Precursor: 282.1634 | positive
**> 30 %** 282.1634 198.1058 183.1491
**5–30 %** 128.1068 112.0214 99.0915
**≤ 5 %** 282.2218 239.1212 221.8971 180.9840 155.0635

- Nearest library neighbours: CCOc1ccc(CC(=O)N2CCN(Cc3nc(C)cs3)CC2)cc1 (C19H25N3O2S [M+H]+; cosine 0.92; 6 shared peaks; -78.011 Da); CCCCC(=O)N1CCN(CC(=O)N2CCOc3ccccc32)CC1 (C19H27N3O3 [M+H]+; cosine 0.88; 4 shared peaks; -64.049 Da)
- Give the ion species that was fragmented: [M+H]+
- Neutral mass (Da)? 281.1562
- Which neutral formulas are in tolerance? C14H23N3OS (-0.2 ppm), C12H25FNO3P (+1.8 ppm), C11H21F2N3O3 (+3.6 ppm); 5 CHNOPSFCl formulas within 5 ppm
- Proposed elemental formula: C14H23N3OS
- 2D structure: CCCCC(=O)N1CCN(Cc2nc(C)cs2)CC1
- MS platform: Orbitrap ID-X
- Collision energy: 20% (normalized)
